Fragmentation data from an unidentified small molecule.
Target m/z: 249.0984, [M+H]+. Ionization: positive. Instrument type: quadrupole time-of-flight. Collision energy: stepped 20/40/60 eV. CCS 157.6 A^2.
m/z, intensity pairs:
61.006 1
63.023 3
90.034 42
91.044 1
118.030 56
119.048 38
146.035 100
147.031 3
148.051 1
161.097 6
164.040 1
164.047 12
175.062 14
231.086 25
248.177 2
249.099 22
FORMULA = C11H12N4O3
SMILES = CC(CNC(=O)c1ccc2[nH]nnc2c1)C(=O)O
